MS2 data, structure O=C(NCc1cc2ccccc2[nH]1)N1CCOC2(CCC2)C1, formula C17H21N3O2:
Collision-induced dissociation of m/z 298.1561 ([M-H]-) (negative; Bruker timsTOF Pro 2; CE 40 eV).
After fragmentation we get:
intense, >30%: m/z 116.050 [C8H6N-]
moderate, 5-30%: m/z 96.082 [C6H10N-] 98.061 [C5H8NO-] 108.082 [C7H10N-] 126.092 [C7H12NO-] 143.061 [C9H7N2-] 145.078 [C9H9N2-] 169.096 [C8H13N2O2-] 169.101
faint, <5%: m/z 106.067 [C7H8N-] 129.069
Collision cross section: 174.7
